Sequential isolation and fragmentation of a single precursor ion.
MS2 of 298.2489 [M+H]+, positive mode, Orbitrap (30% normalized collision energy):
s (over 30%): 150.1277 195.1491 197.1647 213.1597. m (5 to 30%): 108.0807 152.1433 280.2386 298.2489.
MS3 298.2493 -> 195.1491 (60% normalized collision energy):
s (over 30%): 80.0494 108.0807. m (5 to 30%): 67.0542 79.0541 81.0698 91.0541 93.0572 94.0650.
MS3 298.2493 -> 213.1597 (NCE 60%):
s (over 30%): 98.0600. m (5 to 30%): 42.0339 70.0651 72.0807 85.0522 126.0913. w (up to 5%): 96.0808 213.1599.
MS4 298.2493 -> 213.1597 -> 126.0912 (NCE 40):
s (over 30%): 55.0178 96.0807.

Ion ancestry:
C16H32N3O2+ -(C5H13NO)-> C11H19N2O+
C16H32N3O2+ -(C5H11N)-> C11H21N2O2+ -(C4H9NO)-> C7H12NO+
1. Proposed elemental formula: C16H31N3O2
2. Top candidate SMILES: CC(C)NC(=O)CN1CCC(O)(CN2CCCCC2)CC1
3. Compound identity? 2-{4-hydroxy-4-[(piperidin-1-yl)methyl]piperidin-1-yl}-N-(propan-2-yl)acetamide
